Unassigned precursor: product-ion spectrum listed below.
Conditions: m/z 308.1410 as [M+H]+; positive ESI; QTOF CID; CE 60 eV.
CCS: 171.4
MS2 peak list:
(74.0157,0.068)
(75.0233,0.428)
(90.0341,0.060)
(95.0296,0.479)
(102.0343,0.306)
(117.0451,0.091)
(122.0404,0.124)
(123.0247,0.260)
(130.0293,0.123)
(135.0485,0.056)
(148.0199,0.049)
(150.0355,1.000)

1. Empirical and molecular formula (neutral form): C15H18FN3O3
2. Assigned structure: n1nc(C(C)(C)C)oc1CNc1cccc(F)c1C(=O)OC
